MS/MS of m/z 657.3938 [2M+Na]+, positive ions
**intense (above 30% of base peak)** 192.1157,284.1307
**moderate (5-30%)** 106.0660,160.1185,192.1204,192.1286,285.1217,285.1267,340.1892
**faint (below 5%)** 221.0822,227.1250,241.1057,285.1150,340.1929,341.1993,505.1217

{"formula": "C17H24FN5", "fragments": "340.1892 C17H24FN5Na+; 284.1307 C15H15FN5+; 192.1204 C7H15N5Na+", "smiles": "n1(C(C)(C)C)nnnc1CN(Cc1cccc(F)c1)C1CCC1", "instrument": "Bruker timsTOF Pro 2", "collision_energy": "60 eV", "ccs": "243.9"}
